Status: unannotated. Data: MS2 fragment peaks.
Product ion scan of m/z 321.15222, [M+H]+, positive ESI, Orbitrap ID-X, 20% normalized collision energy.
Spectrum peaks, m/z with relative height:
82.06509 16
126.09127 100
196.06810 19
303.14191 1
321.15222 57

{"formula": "C16H18F2N4O", "smiles": "c1c(F)cc(F)cc1-c1cc(NC(=O)CCC2CCNC2)n[nH]1"}
